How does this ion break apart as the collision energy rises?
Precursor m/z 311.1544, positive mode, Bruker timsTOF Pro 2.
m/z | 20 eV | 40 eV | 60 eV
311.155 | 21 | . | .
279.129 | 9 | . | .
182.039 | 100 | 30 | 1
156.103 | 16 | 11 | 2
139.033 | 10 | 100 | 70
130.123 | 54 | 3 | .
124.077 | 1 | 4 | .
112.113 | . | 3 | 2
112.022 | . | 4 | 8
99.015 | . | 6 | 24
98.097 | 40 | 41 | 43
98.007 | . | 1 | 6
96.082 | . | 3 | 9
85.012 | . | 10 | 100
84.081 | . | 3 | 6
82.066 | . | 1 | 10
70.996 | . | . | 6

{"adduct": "[M+H]+", "fragments": "182.039 C7H8N3OS+, 156.103 C8H14NO2+, 139.033 C6H7N2S+, 130.123 C7H16NO+, 98.097 C6H12N+", "formula": "C14H22N4O2S", "smiles": "COC1(C)CCCN(C(=O)NCc2nnc(C3CC3)s2)C1", "name": "N-[(5-cyclopropyl-1,3,4-thiadiazol-2-yl)methyl]-3-methoxy-3-methylpiperidine-1-carboxamide"}
